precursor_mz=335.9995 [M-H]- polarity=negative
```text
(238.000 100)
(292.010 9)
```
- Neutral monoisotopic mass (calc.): 337.0079
- Formula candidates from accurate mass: C11H7ClF3N3O4 (-2.8 ppm), C14H11NO5S2 (-3.2 ppm), C14H8FNO6S (+3.4 ppm); 50 CHNOPSFCl formulas within 5 ppm
- What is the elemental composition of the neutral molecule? C14H11NO5S2
- What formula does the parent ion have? C14H10NO5S2-
- Assign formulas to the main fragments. 292.010 C13H10NO3S2-; 238.000 C10H8NO2S2-
- Which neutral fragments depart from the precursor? CO2 (carbon dioxide) to 292.010
- Is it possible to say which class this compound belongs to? Bi- and oligothiophenes
- Report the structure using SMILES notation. COC(=O)c1sc(-c2cccs2)cc1NC(=O)C=CC(=O)O
- MS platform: Orbitrap ID-X
- Collision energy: 20% (normalized)
